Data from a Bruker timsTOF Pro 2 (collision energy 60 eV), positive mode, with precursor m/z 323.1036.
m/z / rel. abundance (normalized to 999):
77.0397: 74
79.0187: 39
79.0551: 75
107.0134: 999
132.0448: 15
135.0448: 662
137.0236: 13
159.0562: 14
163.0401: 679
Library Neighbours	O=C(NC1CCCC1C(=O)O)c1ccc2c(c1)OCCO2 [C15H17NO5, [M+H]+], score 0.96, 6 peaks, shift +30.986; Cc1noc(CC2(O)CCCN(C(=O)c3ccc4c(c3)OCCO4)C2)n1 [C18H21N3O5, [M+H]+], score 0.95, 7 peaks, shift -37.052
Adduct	[M+H]+
Formula	C18H14N2O4
Fragments	163.0401 C9H7O3+; 135.0448 C8H7O2+; 107.0134 C6H3O2+; 79.0551 C6H7+; 79.0187 C5H3O+; 77.0397 C6H5+
Diagnostic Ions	77.0397 = phenyl
Smiles	O=C(Nc1ccc(-c2cnco2)cc1)c1ccc2c(c1)OCCO2
Name	N-[4-(1,3-oxazol-5-yl)phenyl]-2,3-dihydro-1,4-benzodioxine-6-carboxamide
